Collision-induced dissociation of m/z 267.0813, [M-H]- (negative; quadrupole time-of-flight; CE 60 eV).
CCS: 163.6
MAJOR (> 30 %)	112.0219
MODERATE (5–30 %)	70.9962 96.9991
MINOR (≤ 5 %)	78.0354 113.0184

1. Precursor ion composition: C12H15N2O3S-
2. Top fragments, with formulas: 112.0219 C5H6NS-, 96.9991 C4H3NS-, 78.0354 C5H4N-
3. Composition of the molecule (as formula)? C12H16N2O3S
4. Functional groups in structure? carboxylic acid, amide, piperidine, thiazole
5. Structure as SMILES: Cc1nc(C(=O)N2CCCC(C(=O)O)C2)c(C)s1
6. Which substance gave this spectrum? 1-(2,5-dimethyl-1,3-thiazole-4-carbonyl)piperidine-3-carboxylic acid
